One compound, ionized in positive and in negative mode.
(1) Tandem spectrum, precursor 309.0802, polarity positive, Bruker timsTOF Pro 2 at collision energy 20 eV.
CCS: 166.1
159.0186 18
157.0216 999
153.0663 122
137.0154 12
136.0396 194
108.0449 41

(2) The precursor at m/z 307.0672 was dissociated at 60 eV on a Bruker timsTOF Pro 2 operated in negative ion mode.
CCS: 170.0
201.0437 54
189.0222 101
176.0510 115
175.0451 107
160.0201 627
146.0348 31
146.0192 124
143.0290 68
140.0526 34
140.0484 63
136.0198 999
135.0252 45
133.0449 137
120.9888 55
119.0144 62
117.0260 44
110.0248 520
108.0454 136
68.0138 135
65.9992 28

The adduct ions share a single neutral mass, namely 308.0729 from 309.0802 as [M+H]+, 308.0745 from 307.0672 as [M-H]-.
{"formula": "C15H14ClFN2O2", "fragments": "from the [M-H]- precursor, 119.0144 C7H3O2-; 68.0138 C3H2NO-", "smiles": "CC(NC(=O)c1conc1C1CC1)c1ccc(F)cc1Cl"}
